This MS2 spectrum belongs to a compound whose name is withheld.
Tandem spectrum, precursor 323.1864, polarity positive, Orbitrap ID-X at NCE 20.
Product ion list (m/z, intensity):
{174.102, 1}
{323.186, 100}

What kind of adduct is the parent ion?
[M+H]+
What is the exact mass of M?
322.1794
What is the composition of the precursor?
C19H23N4O+
Anyone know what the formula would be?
C19H22N4O
Contained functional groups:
methoxy, aniline nitrogen, benzene ring, piperazine, imidazole
Top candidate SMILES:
COc1cccc(N2CCN(c3nc4ccccc4n3C)CC2)c1
